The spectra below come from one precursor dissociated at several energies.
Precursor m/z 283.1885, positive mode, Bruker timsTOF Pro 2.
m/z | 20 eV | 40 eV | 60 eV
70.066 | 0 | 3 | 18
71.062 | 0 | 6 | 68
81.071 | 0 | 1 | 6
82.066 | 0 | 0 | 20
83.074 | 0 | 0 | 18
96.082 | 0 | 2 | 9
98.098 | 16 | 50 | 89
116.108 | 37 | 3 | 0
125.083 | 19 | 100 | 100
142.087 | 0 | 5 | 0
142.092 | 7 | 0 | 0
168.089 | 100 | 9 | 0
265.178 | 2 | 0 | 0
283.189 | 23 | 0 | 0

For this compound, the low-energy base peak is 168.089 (C6H10N5O+) and the high-energy base peak is 125.083 (C5H9N4+).
Q: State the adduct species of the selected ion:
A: [M+H]+
Q: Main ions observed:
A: 168.089 C6H10N5O+; 125.083 C5H9N4+; 116.108 C6H14NO+; 98.098 C6H12N+; 83.074 C5H9N+; 82.066 C5H8N+; 71.062 C3H7N2+; 70.066 C4H8N+
Q: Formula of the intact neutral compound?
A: C12H22N6O2
Q: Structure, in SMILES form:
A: CN(C)c1nnc(CNC(=O)N2CCCC(C)(O)C2)[nH]1
